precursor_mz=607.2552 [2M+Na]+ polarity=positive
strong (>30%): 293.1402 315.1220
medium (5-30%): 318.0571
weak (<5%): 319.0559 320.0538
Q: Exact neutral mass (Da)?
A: 292.1324
Q: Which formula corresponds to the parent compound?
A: C17H16N4O
Q: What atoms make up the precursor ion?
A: C34H32N8NaO2+
Q: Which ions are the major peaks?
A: 315.1220 C17H16N4NaO+
Q: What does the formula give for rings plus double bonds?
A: 12
Q: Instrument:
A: Bruker timsTOF Pro 2
Q: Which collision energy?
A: 20 eV
Q: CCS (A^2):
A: 235.0
